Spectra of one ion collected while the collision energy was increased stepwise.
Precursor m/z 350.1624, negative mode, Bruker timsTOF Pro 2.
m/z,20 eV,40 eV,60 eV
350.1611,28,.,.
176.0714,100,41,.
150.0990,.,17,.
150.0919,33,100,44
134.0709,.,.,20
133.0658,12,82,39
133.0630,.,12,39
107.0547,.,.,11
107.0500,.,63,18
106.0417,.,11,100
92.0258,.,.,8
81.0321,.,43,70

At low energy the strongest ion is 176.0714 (C10H10NO2-), but at high energy 106.0417 (C5H4N3-) outgrows it.
1. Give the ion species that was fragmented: [M-H]-
2. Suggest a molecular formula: C19H21N5O2
3. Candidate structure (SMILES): CC(Cc1cccc(O)c1)NC(=O)Nc1ccn(Cc2ccccn2)n1
